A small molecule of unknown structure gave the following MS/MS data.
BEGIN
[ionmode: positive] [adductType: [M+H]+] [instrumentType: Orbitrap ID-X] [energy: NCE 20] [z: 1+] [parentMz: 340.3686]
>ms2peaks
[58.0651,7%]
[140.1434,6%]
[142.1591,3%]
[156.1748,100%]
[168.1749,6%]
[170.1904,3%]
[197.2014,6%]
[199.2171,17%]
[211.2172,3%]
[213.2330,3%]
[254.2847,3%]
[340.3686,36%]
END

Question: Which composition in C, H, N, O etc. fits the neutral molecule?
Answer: C21H45N3
Question: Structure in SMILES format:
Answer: CCCCC(CC)CN1CN(CC(CC)CCCC)CC(C)(N)C1
Question: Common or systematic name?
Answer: hexetidine
